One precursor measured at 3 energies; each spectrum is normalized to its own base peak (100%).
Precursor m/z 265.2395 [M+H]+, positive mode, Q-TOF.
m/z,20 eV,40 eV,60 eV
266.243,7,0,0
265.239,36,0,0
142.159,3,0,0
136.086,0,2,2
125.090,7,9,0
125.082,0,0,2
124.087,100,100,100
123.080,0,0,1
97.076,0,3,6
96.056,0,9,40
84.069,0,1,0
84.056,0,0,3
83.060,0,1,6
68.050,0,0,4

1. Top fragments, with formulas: 124.087 C6H10N3+; 96.056 C4H6N3+
2. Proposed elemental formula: C15H28N4
3. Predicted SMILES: C(C)(C)C(CNCCc1nnc2n1CCC2)C(C)C
